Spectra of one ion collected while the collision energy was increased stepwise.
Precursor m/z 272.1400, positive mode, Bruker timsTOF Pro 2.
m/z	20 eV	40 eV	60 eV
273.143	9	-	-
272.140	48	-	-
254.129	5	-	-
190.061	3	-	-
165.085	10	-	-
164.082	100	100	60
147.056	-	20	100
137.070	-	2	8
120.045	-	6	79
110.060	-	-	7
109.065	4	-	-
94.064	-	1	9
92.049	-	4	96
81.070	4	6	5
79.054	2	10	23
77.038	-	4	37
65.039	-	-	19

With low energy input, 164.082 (C8H10N3O+) is the prominent product ion; with high energy input, 147.056 (C8H7N2O+) is.
ADDUCT: [M+H]+
FORMULA: C15H17N3O2
SMILES: o1c(C)c(C)c2c(NC(=O)CCCCC#C)ncnc12
